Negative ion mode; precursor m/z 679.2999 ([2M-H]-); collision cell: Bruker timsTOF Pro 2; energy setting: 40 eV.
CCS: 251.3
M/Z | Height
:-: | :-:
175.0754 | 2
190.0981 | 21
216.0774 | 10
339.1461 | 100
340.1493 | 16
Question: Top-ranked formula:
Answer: C18H20N4O3
Question: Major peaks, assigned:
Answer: 339.1461 C18H19N4O3-; 216.0774 C11H10N3O2-; 190.0981 C10H12N3O-
Question: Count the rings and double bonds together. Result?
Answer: 11
Question: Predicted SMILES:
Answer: COc1cccc(NC(=O)Cc2c(C)nc3c(c2C)c(=O)[nH]n3C)c1
